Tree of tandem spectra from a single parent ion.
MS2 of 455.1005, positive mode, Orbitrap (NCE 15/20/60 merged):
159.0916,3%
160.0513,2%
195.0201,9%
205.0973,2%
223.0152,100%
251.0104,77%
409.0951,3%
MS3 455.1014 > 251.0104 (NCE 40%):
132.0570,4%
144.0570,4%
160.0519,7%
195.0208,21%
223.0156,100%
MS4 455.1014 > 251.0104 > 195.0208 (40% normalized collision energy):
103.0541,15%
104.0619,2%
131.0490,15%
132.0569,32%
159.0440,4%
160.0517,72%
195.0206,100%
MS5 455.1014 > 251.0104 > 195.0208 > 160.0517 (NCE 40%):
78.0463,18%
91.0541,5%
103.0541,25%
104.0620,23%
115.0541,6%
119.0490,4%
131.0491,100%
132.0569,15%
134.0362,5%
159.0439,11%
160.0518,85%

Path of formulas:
C23H20ClN2O6+ -(C11H12N2O2)-> C12H8ClO4+ -(C2O2)-> C10H8ClO2+ -(Cl)-> C10H8O2+
{"adduct": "[M+H]+", "formula": "C23H19ClN2O6", "class": "Organic acids and derivatives / Carboxylic acids and derivatives", "smiles": "Cc1c(CC(=O)NC(Cc2c[nH]c3ccccc23)C(=O)O)c(=O)oc2cc(O)c(Cl)cc12"}
